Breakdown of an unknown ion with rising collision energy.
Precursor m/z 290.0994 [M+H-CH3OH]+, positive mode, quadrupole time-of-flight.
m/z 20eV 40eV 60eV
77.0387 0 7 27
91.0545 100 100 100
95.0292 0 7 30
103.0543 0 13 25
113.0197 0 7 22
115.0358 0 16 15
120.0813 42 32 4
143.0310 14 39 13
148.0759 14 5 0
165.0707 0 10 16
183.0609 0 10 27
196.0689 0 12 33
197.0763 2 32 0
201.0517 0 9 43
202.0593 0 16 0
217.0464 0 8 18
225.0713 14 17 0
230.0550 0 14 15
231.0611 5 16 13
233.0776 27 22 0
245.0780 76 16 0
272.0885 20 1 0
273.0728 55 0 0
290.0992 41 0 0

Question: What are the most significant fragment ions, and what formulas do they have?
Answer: 273.0728 C16H11F2O2+, 272.0885 C16H12F2NO+, 148.0759 C9H10NO+, 143.0310 C7H5F2O+, 120.0813 C8H10N+, 115.0358 C6H5F2+, 113.0197 C6H3F2+, 103.0543 C8H7+
Question: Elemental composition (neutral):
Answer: C17H17F2NO3
Question: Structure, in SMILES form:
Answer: COCc1cccc(CNC(=O)COc2cc(F)cc(F)c2)c1
